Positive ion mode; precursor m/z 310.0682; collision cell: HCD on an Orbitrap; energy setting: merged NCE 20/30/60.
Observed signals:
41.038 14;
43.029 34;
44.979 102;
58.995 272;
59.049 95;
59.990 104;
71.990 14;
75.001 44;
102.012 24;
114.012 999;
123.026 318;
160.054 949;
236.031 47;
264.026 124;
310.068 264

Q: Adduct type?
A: [M+H]+
Q: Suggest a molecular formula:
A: C13H15N3O2S2
Q: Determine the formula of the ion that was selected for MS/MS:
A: C13H16N3O2S2+
Q: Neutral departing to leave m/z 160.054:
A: C8H6OS
Q: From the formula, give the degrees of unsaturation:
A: 8
Q: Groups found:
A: amide, thioether, benzene ring
Q: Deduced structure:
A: CCOCc1nnc(NC(=O)CSc2ccccc2)s1
